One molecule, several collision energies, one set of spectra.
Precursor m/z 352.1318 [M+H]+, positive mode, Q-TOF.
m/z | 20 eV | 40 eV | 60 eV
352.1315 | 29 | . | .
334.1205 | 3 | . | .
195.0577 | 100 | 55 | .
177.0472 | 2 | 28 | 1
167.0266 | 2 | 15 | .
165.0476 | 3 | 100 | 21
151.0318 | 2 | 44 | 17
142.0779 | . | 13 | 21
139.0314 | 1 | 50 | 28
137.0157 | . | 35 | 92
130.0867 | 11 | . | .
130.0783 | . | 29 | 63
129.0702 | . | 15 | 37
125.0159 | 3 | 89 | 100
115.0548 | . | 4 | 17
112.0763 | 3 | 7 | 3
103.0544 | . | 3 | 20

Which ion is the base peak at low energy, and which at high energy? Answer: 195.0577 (C11H12ClO+) and 125.0159 (C7H6Cl+), respectively.
{"formula": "C18H22ClNO4", "smiles": "O=C(O)C1CCCN(C(=O)C2(c3ccc(Cl)cc3)CCOCC2)C1", "name": "1-[4-(4-chlorophenyl)oxane-4-carbonyl]piperidine-3-carboxylic acid"}
